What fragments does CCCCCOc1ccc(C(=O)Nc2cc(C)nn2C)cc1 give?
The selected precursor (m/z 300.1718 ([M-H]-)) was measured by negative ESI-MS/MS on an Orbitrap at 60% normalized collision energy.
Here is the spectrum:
intense (over 30%): 41.9980 [CNO-] 93.0338 [C6H5O-] 108.0560 [C5H6N3-] 185.0708 [C11H9N2O-] 228.0767 [C12H10N3O2-]
moderate (5 to 30%): 92.0260 95.0481 [C4H5N3-] 187.0501
